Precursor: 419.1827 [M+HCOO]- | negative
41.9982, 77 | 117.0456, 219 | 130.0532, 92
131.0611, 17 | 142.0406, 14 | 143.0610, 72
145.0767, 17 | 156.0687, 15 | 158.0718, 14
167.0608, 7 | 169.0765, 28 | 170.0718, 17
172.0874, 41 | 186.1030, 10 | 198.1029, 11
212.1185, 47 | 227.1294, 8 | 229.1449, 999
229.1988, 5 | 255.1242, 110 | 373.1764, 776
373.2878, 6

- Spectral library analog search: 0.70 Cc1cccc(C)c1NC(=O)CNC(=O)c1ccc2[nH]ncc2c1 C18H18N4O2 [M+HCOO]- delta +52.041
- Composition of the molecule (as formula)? C21H22N6O
- Which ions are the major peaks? 373.1764 C21H21N6O-, 255.1242 C14H15N4O-, 229.1449 C13H17N4-, 212.1185 C13H14N3-, 143.0610 C9H7N2-, 130.0532 C8H6N2-, 117.0456 C7H5N2-, 41.9982 CNO-
- RDBE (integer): 14
- Compound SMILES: CN1CCC(NC(=O)Nc2ccc(C#N)cc2)CC1c1nc2ccccc2[nH]1
- Give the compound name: Glasdegib
- Which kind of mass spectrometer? Orbitrap ID-X, MSn scans merged into one pseudo-MS2
- CE: stepped or merged NCE 15/20/40/60
